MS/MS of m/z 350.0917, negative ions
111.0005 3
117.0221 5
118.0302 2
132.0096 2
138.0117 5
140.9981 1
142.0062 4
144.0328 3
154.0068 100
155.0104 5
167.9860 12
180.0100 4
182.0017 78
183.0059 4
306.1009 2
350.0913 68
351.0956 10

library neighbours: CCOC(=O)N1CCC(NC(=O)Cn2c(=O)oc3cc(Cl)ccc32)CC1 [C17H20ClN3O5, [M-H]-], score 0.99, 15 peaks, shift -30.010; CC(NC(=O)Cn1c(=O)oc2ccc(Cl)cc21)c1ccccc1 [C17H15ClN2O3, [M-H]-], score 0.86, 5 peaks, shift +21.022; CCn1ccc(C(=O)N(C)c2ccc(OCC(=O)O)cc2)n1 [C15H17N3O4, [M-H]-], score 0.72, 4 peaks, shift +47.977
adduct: [M-H]-
neutral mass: 351.0986
formula: C16H18ClN3O4
precursor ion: C16H17ClN3O4-
smiles: CC(=O)N1CCC(NC(=O)Cn2c(=O)oc3cc(Cl)ccc32)CC1
instrument: Bruker timsTOF Pro 2
collision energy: 20/40/60 eV combined
ccs: 186.7
